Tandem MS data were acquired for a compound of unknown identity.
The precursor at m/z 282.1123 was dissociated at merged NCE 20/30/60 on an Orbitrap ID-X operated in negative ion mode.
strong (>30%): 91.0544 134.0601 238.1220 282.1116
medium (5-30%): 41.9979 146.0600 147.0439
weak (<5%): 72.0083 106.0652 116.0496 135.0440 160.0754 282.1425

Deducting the [M-H]- adduct from the precursor gives 282.1123 + 1.0073 = 283.1196 Da.
Searched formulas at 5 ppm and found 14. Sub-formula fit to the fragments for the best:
C11H18N5O2P -0.8 ppm, 72%
C10H14FN7O2 +1.0 ppm, 72%
C7H15F2N7O3 -3.1 ppm, 100%
C17H17NO3 -4.5 ppm, 100%
C8H19FN5O3P -4.9 ppm, 79%
Tie-break: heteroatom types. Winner C17H17NO3 (-4.5 ppm, RDBE 10); runner-up C7H15F2N7O3 needs more element kinds.
Fragment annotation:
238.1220 C16H16NO-, loss of carbon dioxide (CO2)
147.0439 C9H7O2-, loss of C8H9NO
146.0600 C9H8NO-, loss of C8H8O2
134.0601 C8H8NO-, loss of C9H8O2
116.0496 C8H6N-, loss of C9H10O3
91.0544 C7H7-, loss of C10H9NO3
41.9979 CNO-, loss of C16H16O2; cyanate
Cleaved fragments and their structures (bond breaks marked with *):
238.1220 *C(Cc1ccccc1)NC(=O)c1ccc(C)cc1
147.0439 *C(Cc1ccccc1)C(=O)O
134.0601 *NC(=O)c1ccc(C)cc1
116.0496 *NC(*)Cc1ccccc1
Result: p-toluic-acid L-phenylalanine | C17H17NO3 | Cc1ccc(C(=O)NC(Cc2ccccc2)C(=O)O)cc1
